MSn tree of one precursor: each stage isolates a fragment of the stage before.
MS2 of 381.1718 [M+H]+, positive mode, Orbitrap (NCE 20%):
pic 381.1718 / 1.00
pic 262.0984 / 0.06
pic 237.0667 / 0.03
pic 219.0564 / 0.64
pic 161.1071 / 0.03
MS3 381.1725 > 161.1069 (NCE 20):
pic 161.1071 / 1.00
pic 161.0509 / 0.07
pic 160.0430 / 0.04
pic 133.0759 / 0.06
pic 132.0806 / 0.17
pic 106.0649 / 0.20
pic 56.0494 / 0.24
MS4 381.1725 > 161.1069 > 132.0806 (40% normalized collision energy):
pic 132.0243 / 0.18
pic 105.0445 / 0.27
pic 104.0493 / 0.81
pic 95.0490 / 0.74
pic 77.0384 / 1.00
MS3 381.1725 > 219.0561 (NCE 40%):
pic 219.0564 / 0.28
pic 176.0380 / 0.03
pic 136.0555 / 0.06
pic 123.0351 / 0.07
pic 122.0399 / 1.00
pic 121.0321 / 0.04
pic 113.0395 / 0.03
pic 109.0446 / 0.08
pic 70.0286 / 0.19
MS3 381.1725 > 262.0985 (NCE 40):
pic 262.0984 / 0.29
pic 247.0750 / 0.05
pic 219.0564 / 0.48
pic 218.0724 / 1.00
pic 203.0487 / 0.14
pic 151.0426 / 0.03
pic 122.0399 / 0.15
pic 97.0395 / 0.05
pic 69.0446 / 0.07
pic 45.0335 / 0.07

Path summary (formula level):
C21H22FN4O2+ -(C11H9FN2O2)-> C10H13N2+ -(CH3N)-> C9H10N+
C21H22FN4O2+ -(C10H14N2)-> C11H8FN2O2+
C21H22FN4O2+ -(C8H9N)-> C13H13FN3O2+
What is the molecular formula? C21H21FN4O2. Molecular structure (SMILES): c1cc(F)ccc1-n1cc(OC)c(C(=O)N2CCN(c3ccccc3)CC2)n1.
